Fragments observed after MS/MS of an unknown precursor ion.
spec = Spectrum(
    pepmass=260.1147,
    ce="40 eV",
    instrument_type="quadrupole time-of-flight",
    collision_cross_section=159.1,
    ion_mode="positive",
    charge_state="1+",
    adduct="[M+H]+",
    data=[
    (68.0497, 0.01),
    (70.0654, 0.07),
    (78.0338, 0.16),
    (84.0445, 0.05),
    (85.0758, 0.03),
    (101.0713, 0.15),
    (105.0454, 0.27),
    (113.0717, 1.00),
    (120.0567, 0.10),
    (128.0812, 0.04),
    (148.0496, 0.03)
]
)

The [M+H]+ assignment implies a neutral mass of 260.1147 - 1.0073 = 259.1074 Da.
The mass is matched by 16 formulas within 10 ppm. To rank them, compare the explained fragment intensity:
C12H13N5O2 +1.9 ppm, 100%
C9H14FN5O3 -2.5 ppm, 98%
C10H18N3O3P -4.5 ppm, 98%
C7H13F4N5O +6.9 ppm, 92%
C11H18ClN3O2 -5.1 ppm, 84%
Looks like C12H13N5O2 is the answer: fragments fit, +1.9 ppm, RDBE 9.
Key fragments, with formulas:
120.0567 C6H6N3+, loss of C6H8N2O2
113.0717 C5H9N2O+, loss of C7H5N3O
101.0713 C4H9N2O+, loss of C8H5N3O
78.0338 C5H4N+, loss of C7H10N4O2
70.0654 C4H8N+, loss of C8H6N4O2
Matched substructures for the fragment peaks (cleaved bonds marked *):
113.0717 *CN1CCCNC1=O
101.0713 *N1CCCNC1=O
78.0338 *c1ccccn1
The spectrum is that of 1-{[3-(pyridin-2-yl)-1,2,4-oxadiazol-5-yl]methyl}-1,3-diazinan-2-one, C12H13N5O2, SMILES O=C1NCCCN1Cc1nc(-c2ccccn2)no1.
